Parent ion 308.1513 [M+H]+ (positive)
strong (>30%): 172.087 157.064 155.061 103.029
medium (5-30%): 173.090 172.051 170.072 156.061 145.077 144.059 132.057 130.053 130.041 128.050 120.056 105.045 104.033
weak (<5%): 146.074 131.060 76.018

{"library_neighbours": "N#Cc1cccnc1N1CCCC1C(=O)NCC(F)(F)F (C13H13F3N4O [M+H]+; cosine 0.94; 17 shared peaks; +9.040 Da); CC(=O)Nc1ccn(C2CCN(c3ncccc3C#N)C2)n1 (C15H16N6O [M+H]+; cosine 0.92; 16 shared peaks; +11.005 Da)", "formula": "C17H17N5O", "groups": "amide, nitrile, pyridine, pyrrolidine", "smiles": "Cc1cccc(NC(=O)C2CCCN2c2ncccc2C#N)n1", "instrument": "Bruker timsTOF Pro 2", "collision_energy": "60 eV", "ccs": "171.9"}
